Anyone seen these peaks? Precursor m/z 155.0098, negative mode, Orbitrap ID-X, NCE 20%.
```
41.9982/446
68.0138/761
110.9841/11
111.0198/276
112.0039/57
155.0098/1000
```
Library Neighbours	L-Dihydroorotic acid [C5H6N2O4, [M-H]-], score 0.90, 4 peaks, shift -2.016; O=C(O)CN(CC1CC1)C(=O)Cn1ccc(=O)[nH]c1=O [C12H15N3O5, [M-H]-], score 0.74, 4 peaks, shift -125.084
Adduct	[M-H]-
Candidate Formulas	C5H4N2O4 (-0.2 ppm), C3H6F2N2OS (+1.2 ppm), C5H10ClFS (-3.2 ppm)
Formula	C5H4N2O4
Fragments	111.0198 C4H3N2O2-; 41.9982 CNO-
Diagnostic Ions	41.9982 = cyanate
Class	Pyrimidines and pyrimidine derivatives
Smiles	O=C(O)c1c[nH]c(=O)[nH]c1=O
Name	2,4-Dihydroxypyrimidine-5-carboxylic acid
